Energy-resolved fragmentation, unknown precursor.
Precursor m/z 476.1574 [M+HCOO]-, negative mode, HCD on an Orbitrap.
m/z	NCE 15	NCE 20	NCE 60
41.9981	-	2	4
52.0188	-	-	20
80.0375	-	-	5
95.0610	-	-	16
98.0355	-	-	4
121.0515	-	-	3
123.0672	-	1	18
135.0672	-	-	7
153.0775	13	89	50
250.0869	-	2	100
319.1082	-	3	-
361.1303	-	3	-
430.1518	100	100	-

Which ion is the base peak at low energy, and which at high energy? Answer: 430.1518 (C23H20N5O4-) and 250.0869 (C16H12NO2-), respectively.
Peak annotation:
430.1518 C23H20N5O4-; 250.0869 C16H12NO2-; 123.0672 C5H7N4-; 52.0188 C3H2N-
Which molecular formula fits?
C23H21N5O4
Which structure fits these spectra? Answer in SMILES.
COC(=O)c1cccc(C#Cc2cccc(NC(=O)N3CCn4nnc(CO)c4C3)c2)c1
